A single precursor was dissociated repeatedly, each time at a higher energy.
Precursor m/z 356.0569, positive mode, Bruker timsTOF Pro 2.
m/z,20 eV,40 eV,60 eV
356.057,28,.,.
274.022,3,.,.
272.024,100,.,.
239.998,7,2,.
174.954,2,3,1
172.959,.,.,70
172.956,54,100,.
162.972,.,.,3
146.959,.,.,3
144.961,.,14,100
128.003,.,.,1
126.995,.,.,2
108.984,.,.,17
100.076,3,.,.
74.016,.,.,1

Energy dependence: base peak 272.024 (C12H12Cl2NO2+) at low CE -> 144.961 (C6H3Cl2+) at high CE.
Adduct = [M+H]+
Fragments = 272.024 C12H12Cl2NO2+, 172.956 C7H3Cl2O+, 144.961 C6H3Cl2+, 108.984 C6H2Cl+
Formula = C15H15Cl2N3O3
Smiles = C1C(OC)CN(C(=O)c2cc(Cl)cc(Cl)c2)C1c1nc(C)no1
